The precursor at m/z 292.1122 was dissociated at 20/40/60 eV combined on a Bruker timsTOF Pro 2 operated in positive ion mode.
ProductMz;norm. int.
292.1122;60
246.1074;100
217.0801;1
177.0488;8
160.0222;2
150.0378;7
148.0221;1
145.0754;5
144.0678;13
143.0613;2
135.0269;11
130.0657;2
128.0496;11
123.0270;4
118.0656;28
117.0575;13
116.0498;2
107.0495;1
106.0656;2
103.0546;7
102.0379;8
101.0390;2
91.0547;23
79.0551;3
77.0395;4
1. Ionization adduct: [M+H]+
2. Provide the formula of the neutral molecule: C14H17N3O2S
3. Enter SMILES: CC(C)c1nsc(NC(Cc2ccccc2)C(=O)O)n1
4. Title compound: (2R)-3-phenyl-2-{[3-(propan-2-yl)-1,2,4-thiadiazol-5-yl]amino}propanoic acid
